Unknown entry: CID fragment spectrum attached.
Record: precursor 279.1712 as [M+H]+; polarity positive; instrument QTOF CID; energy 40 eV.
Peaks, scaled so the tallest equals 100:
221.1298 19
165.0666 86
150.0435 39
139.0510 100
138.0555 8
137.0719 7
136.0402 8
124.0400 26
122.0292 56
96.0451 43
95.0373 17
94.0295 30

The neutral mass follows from [M+H]+ as 279.1712 - 1.0073 = 278.1639 Da.
For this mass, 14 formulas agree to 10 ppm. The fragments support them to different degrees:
C8H22N8OS +0.7 ppm, 27%
C15H22N2O3 +3.2 ppm, 87%
C9H23N6O2P +6.9 ppm, 27%
C8H19FN8O2 +8.7 ppm, 27%
With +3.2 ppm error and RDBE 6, C15H22N2O3 fits the fragments better than the alternatives.
With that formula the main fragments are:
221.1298 C12H17N2O2+, loss of C3H6O
165.0666 C8H9N2O2+, loss of C7H14O
150.0435 C7H6N2O2+, loss of C8H17O
139.0510 C6H7N2O2+, loss of C9H16O
124.0400 C6H6NO2+, loss of C9H17NO
96.0451 C5H6NO+, loss of C10H17NO2
94.0295 C5H4NO+, loss of C10H19NO2
Proposed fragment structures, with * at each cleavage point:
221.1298 *C(NC(=O)c1cncc(O)c1)C(*)(CC)CC
165.0666 *CC(*)NC(=O)c1cncc(O)c1
150.0435 *C(*)NC(=O)c1cncc(O)c1
139.0510 *NC(=O)c1cncc(O)c1
Top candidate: N-(2,2-diethyl-3-methoxycyclobutyl)-5-hydroxypyridine-3-carboxamide, C15H22N2O3, SMILES CCC1(CC)C(NC(=O)c2cncc(O)c2)CC1OC
